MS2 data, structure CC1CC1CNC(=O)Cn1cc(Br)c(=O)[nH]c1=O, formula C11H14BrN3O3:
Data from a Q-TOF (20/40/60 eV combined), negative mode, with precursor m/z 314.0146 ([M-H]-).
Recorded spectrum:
mass=314.014, height=100
mass=78.918, height=60
mass=227.018, height=38
mass=271.009, height=33
mass=191.082, height=26
Collision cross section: 231.0
